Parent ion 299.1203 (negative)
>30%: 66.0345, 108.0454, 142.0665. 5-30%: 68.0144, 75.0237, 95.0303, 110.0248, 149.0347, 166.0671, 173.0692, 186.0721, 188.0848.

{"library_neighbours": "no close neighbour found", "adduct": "[M-H]-", "candidate_formulas": "C17H17FN2O2 (+0.6 ppm), C18H21O2P (-1.1 ppm), C10H17FN8S (-1.7 ppm), C11H22ClFN2O4 (+7.9 ppm); 37 CHNOPSFCl formulas within 10 ppm", "formula": "C17H17FN2O2", "precursor_ion": "C17H16FN2O2-", "smiles": "O=C(NC1CC(c2ccccc2F)C1)c1conc1C1CC1", "instrument": "Bruker timsTOF Pro 2", "collision_energy": "40 eV", "ccs": "176.6"}
